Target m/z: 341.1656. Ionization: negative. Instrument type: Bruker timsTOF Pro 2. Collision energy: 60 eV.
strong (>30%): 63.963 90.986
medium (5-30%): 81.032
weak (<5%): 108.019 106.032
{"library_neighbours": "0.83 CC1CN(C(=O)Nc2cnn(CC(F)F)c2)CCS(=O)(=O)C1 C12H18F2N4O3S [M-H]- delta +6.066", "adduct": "[M-H]-", "formula": "C15H26N4O3S", "fragments": "90.986 C2H3O2S-; 63.963 O2S-", "smiles": "CC(C)(C)n1cc(NC(=O)N2CCC(C)(C)S(=O)(=O)CC2)cn1"}
